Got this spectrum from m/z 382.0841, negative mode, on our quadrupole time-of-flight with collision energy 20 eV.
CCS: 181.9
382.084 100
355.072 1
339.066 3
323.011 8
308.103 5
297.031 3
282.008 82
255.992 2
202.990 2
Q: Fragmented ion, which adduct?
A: [M-H]-
Q: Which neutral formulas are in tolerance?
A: C17H16F3N3O2S (-0.4 ppm), C11H24ClFNO8P (+0.4 ppm), C22H13F4NO (-5.1 ppm), C19H23Cl2NOS (+9.5 ppm), C14H14FN5O7 (+9.5 ppm); 154 CHNOPSFCl formulas within 10 ppm
Q: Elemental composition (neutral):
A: C17H16F3N3O2S
Q: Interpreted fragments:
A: 323.011 C14H6F3N2O2S-; 297.031 C13H8F3N2OS-; 282.008 C12H5F3N2OS-
Q: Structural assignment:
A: CCCNC(=O)CSc1nc(-c2ccc(C)o2)cc(C(F)(F)F)c1C#N
